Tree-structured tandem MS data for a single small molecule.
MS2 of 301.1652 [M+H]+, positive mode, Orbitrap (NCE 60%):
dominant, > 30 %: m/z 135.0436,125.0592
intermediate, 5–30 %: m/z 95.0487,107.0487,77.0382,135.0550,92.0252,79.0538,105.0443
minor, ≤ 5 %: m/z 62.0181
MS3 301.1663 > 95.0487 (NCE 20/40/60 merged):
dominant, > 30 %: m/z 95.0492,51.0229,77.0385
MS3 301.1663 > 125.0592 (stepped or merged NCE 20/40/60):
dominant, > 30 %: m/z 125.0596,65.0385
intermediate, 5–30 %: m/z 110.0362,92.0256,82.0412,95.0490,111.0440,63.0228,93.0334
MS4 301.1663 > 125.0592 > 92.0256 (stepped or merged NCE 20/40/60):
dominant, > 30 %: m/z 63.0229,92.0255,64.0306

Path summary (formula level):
C16H21N4O2+ -(C10H14N4O)-> C6H7O+
1. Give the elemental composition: C16H20N4O2
2. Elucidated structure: COc1cccc(C(=O)N2CCn3c(nnc3C(C)C)C2)c1
3. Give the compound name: 7-(3-METHOXYBENZOYL)-3-(PROPAN-2-YL)-5H,6H,7H,8H-[1,2,4]TRIAZOLO[4,3-A]PYRAZINE
